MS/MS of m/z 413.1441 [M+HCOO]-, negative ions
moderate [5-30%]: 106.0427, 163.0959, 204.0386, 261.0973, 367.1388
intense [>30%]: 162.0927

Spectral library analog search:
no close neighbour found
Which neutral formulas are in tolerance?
C17H19F3N4O2 (-0.3 ppm), C15H21FN6O2S (+7.7 ppm), C11H22ClFN8O3 (-7.7 ppm), C16H29ClO5S (+9.4 ppm); 90 CHNOPSFCl formulas within 10 ppm
Molecular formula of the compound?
C17H19F3N4O2
Identify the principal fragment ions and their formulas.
367.1388 C17H18F3N4O2-; 261.0973 C10H12F3N4O-; 204.0386 C7H5F3N3O-; 162.0927 C10H12NO-
Top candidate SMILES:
CC1CN(C(=O)NCc2cn(C)nc2C(F)(F)F)Cc2ccccc2O1
Instrument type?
Bruker timsTOF Pro 2
CE:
20/40/60 eV combined
Collision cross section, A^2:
191.4
